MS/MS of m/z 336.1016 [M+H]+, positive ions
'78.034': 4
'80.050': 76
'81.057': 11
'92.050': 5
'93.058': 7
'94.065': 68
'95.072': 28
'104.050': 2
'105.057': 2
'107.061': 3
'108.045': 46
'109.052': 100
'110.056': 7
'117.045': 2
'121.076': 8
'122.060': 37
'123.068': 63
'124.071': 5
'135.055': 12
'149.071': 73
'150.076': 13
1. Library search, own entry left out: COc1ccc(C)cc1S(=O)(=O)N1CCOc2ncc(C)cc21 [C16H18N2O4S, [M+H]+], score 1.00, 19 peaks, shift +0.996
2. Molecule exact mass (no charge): 335.0940
3. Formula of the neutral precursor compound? C15H17N3O4S
4. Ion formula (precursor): C15H18N3O4S+
5. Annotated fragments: 149.071 C8H9N2O+, 135.055 C7H7N2O+, 123.068 C7H9NO+, 122.060 C7H8NO+, 109.052 C6H7NO+, 108.045 C6H6NO+, 94.065 C6H8N+, 80.050 C5H6N+
6. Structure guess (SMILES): CCOc1ccncc1S(=O)(=O)N1CCOc2ncc(C)cc21
7. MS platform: Bruker timsTOF Pro 2
8. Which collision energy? 60 eV
9. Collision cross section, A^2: 172.0
